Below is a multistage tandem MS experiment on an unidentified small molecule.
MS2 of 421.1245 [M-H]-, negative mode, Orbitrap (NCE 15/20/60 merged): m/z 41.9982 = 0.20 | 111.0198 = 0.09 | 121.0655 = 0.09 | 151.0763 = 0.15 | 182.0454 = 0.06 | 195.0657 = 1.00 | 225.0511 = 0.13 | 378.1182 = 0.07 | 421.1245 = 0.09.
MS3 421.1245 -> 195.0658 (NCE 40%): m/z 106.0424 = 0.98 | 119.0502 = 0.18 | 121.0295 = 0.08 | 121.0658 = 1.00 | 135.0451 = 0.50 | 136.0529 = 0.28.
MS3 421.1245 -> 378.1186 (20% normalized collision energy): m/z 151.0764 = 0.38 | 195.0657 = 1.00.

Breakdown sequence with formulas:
C19H21N2O9- -(C9H10N2O5)-> C10H11O4-
C19H21N2O9- -(CHNO)-> C18H20NO8-
1. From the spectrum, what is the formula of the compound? C19H22N2O9
2. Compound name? kipukasin D
3. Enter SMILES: COc1cc(C)c(C(=O)OC2C(CO)OC(n3ccc(=O)[nH]c3=O)C2O)c(OC)c1
4. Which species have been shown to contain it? Aspergillus versicolor
